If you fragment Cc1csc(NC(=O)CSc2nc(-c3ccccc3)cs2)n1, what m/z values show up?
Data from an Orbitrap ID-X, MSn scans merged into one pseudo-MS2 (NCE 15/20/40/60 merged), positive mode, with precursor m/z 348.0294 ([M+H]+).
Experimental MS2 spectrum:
348.0291 12% C15H14N3OS3+,
234.0042 100% C11H8NOS2+,
206.0093 44% C10H8NS2+,
203.9936 7% C10H6NS2+,
178.9983 3%,
147.0261 4%,
134.0183 5%,
115.0322 24% C4H7N2S+,
102.9668 34%,
91.0541 4%,
58.9949 8% C2H3S+,
44.9793 5% CHS+
